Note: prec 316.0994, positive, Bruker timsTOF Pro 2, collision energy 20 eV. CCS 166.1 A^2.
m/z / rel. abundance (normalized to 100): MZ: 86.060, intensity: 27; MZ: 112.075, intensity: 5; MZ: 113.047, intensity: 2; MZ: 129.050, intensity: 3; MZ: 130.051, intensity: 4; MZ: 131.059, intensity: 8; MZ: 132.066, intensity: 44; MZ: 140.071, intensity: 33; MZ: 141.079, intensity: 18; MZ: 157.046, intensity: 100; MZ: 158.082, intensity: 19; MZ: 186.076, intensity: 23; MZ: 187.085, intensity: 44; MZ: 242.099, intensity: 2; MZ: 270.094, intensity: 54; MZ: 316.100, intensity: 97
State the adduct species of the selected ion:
[M+H]+
What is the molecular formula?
C14H15F2NO5
2D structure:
CC(Oc1ccc(F)c(F)c1)C(=O)N1CCOC(C(=O)O)C1
Best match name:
4-[2-(3,4-difluorophenoxy)propanoyl]morpholine-2-carboxylic acid
